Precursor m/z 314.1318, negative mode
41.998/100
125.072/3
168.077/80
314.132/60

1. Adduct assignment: [M-H]-
2. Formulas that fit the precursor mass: C14H19F2N3O3 (-1.2 ppm), C17H18FN3O2 (+2.4 ppm), C16H23ClFNO2 (-3.4 ppm), C17H21N3OS (-4.6 ppm); 18 CHNOPSFCl formulas within 5 ppm
3. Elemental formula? C14H19F2N3O3
4. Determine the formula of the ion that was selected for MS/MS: C14H18F2N3O3-
5. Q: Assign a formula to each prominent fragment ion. 168.077 C7H10N3O2-; 125.072 C6H9N2O-; 41.998 CNO-
6. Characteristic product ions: 41.998 = cyanate
7. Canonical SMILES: O=C1NC(=O)C2(CCCN(C(=O)C3CCC(F)(F)CC3)C2)N1
8. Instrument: Orbitrap ID-X
9. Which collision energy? NCE 45
